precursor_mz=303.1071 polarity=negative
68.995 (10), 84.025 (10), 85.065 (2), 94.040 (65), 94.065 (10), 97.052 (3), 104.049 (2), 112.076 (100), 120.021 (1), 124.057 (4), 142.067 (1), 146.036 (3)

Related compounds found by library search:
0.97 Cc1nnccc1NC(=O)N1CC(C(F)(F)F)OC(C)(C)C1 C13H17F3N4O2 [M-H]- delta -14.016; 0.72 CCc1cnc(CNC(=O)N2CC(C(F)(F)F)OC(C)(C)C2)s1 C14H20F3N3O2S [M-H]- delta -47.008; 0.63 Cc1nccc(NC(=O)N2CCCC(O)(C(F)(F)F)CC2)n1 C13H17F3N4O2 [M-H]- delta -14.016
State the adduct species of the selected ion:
[M-H]-
Which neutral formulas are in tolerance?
C12H15F3N4O2 (-1.1 ppm), C13H20O8 (-4.7 ppm), C9H16F4N4O3 (-4.9 ppm), C18H13FN4 (+6.4 ppm), C10H21FO9 (-8.5 ppm); 44 CHNOPSFCl formulas within 10 ppm
Molecular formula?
C12H15F3N4O2
Q: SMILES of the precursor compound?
CC1(C)CN(C(=O)Nc2ccnnc2)CC(C(F)(F)F)O1
Instrument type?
Bruker timsTOF Pro 2
Collision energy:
40 eV
Collision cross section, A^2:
166.0
